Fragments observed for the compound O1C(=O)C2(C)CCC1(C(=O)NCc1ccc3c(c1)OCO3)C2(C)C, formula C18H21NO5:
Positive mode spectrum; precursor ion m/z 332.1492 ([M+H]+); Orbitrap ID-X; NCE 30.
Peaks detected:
135.0435:100 [C8H7O2+] 136.0753:6 [C8H10NO+] 153.0905:6 [C9H13O2+] 171.1014:6 182.1171:11 [C10H16NO2+] 202.1333:4 315.1236:4
